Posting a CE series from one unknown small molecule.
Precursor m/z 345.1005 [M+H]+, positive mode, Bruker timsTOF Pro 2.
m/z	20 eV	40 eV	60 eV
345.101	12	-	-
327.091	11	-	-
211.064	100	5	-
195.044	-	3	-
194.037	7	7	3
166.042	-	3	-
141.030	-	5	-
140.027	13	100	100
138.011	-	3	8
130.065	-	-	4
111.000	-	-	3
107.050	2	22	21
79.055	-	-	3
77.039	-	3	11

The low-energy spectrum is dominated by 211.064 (C10H12ClN2O+), the high-energy spectrum by 140.027 (C7H7ClN+).
{"formula": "C18H17ClN2O3", "smiles": "O=C(Cc1cccc(O)c1)NC1CCN(c2ccccc2Cl)C1=O"}
